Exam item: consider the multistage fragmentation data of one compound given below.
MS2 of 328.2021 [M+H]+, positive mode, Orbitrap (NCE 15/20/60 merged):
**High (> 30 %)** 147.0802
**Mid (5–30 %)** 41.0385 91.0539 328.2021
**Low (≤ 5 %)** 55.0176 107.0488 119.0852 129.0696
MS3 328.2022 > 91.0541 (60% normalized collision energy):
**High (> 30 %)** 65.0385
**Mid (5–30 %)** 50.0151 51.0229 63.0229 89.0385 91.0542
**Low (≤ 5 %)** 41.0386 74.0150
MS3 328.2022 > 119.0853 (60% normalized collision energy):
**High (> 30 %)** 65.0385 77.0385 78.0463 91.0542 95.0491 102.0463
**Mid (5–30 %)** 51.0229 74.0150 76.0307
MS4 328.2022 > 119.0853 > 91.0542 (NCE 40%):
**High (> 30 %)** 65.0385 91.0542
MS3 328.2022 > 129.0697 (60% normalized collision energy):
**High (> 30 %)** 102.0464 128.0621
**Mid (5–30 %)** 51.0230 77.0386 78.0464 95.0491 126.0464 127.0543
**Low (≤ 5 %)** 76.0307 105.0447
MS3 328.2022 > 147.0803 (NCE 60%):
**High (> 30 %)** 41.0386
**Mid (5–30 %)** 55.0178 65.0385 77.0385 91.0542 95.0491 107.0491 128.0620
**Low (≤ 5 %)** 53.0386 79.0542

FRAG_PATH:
C19H26N3O2+ -(C12H19N3O2)-> C7H7+
C19H26N3O2+ -(C10H15N3O2)-> C9H11+ -(C2H4)-> C7H7+
C19H26N3O2+ -(C9H17N3O2)-> C10H9+
C19H26N3O2+ -(C9H15N3O)-> C10H11O+
- Top-ranked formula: C19H25N3O2
- Enter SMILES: OC1CC(Cn2cccn2)CC1NCc1ccc(OC2CC2)cc1
- Which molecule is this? rac-(1R,2R)-2-{[(4-cyclopropoxyphenyl)methyl]amino}-4-[(1H-pyrazol-1-yl)methyl]cyclopentan-1-ol
